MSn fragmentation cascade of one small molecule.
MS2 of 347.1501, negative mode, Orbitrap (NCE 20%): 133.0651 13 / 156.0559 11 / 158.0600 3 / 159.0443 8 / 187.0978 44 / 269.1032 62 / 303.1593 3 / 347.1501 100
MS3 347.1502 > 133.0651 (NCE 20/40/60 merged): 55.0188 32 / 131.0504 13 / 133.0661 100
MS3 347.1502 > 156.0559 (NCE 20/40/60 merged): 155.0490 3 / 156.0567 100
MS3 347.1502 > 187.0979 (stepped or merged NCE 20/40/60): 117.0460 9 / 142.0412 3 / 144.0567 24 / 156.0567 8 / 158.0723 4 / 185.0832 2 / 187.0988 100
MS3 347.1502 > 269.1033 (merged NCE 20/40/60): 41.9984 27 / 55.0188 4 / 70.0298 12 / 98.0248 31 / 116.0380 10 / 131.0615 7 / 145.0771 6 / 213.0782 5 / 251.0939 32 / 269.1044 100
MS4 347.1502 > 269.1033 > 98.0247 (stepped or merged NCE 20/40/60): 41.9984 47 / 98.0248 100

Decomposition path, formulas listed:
C20H19N4O2- -(C11H10N4O)-> C9H9O-
C20H19N4O2- -(C11H13NO2)-> C9H6N3-
C20H19N4O2- -(C10H8O2)-> C10H11N4-
C20H19N4O2- -(C6H6)-> C14H13N4O2- -(C10H9N3)-> C4H4NO2-
Q: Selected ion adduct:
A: [M-H]-
Q: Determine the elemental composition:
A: C20H20N4O2
Q: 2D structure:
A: Cn1cc(-c2ncccc2CNC(=O)CCC(=O)c2ccccc2)cn1
